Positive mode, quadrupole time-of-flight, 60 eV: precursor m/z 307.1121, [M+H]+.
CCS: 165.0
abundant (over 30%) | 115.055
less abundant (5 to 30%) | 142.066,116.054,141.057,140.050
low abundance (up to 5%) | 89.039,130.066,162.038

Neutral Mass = 306.1038
Candidate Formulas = C13H23O4PS (-2.1 ppm), C15H18N2O3S (+3.3 ppm), C12H17ClF2N4O (-3.5 ppm), C16H11FN6 (+6.2 ppm), C16H19O4P (+8.9 ppm); 54 CHNOPSFCl formulas within 10 ppm
Formula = C15H18N2O3S
Precursor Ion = C15H19N2O3S+
Groups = sulfonamide, benzene ring, pyridine
Smiles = Cc1cnc2c(S(=O)(=O)NCC3CCCO3)cccc2c1
